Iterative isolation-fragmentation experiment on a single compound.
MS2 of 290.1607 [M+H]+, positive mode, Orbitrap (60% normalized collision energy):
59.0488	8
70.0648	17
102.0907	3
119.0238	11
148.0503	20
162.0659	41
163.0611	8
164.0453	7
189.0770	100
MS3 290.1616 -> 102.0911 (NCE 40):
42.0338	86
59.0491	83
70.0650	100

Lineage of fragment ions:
C14H20N5O2+ -(C9H8N4O)-> C5H12NO+
1. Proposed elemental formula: C14H19N5O2
2. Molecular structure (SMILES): COCCN1CCN(c2nccc3c(=O)[nH]cnc23)CC1
